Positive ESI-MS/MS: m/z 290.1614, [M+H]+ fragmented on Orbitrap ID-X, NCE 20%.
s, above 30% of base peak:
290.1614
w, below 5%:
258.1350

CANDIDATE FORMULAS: C14H19N5O2 (+0.9 ppm), C14H27NOS2 (+2.5 ppm), C11H20FN5O3 (-3.1 ppm), C9H20ClN9 (+3.8 ppm), C12H24N3O3P (-4.9 ppm); 7 CHNOPSFCl formulas within 5 ppm
FORMULA: C14H19N5O2
PRECURSOR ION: C14H20N5O2+
SMILES: COCCc1nc(-c2cnc(C3CCCC3)nc2N)no1
